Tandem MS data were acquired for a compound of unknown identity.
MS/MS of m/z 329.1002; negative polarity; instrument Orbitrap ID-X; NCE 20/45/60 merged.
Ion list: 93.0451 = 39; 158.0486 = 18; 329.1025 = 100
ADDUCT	[M]-
FORMULA	C17H16FN3OS
RDBE	11
SMILES	Cc1nc(C(=O)NCCn2cccc2)c(-c2ccc(F)cc2)s1
